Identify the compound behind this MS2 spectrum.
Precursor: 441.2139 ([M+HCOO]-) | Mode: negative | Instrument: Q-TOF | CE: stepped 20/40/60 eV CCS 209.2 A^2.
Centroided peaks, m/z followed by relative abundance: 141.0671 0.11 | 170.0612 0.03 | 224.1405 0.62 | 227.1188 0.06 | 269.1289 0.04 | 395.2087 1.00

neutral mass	396.2161
precursor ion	C23H29N4O5-
fragments	395.2087 C22H27N4O3-, 269.1289 C16H17N2O2-, 227.1188 C14H15N2O-, 224.1405 C11H18N3O2-, 170.0612 C11H8NO-, 141.0671 C6H9N2O2-
neutral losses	CH2O2 (formic acid from the adduct) to 395.2087
formula	C22H28N4O3
rdbe	11
groups	amide, lactam, benzene ring, indole
smiles	C1CC1N(CCNC(=O)C1CCC(=O)N1C)C(=O)Cn1cc(C)c2ccccc21
